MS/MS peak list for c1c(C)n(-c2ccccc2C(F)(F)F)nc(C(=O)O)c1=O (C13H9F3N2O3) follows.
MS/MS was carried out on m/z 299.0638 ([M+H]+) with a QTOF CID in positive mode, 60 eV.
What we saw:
[127.037,24.9]
[128.050,21.5]
[129.058,35.2]
[134.041,78.9]
[144.025,28.4]
[145.027,86.6] <C7H4F3+>
[147.036,24.1]
[151.036,23.3]
[155.061,100.0]
[157.028,23.2]
[158.040,49.0]
[178.047,27.2]
[184.041,40.1]
[190.034,28.7]
[204.050,44.0] <C11H6F2N2+>
[205.058,39.8]
CCS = 153.7
